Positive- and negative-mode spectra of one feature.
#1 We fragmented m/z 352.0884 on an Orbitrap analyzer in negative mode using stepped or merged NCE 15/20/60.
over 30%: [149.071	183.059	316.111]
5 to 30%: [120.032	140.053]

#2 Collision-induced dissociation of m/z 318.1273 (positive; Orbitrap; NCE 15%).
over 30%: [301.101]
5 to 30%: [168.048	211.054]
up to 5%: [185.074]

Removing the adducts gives 317.1190 from 352.0884 as [M+Cl]-; 317.1200 from 318.1273 as [M+H]+.
What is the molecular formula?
C16H19N3O2S
Assigned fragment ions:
from the [M+H]+ precursor, 301.101 C16H17N2O2S+, 211.054 C9H11N2O2S+, 168.048 C8H10NOS+
What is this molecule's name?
4-ethyl-5-methyl-2-[(4-toluidinocarbonyl)amino]thiophene-3-carboxamide
What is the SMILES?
CCc1c(C)sc(NC(=O)Nc2ccc(C)cc2)c1C(N)=O
